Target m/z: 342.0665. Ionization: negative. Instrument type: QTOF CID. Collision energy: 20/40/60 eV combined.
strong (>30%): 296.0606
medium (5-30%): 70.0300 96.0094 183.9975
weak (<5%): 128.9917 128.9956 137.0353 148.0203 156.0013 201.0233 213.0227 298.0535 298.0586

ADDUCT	[M+HCOO]-
FORMULA	C13H13ClFN3O2
SMILES	c1cc(CNC(=O)NCc2cc(C)no2)cc(Cl)c1F
NAME	1-[(3-chloro-4-fluorophenyl)methyl]-3-[(3-methyl-1,2-oxazol-5-yl)methyl]urea
